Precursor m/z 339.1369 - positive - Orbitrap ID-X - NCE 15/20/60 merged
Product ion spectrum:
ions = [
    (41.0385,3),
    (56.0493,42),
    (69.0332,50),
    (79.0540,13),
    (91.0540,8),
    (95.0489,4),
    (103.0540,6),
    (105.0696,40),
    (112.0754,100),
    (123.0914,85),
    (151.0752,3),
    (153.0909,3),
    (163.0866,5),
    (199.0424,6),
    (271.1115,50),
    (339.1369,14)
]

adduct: [M+H]+
neutral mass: 338.1300
formula: C16H22N2O4S
name: 1-cyclopropanecarbonyl-3-(4-methoxy-3,5-dimethylbenzenesulfonyl)imidazolidine
smiles: c1(C)cc(S(=O)(=O)N2CCN(C(=O)C3CC3)C2)cc(C)c1OC
